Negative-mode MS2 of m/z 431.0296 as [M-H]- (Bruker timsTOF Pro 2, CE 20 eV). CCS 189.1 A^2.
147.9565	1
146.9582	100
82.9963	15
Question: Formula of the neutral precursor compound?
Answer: C20H17ClN2O3S2
Question: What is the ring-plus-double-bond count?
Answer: 13
Question: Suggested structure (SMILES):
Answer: O=C(Nc1ccccc1Cl)C1Cc2ccccc2CN1S(=O)(=O)c1cccs1
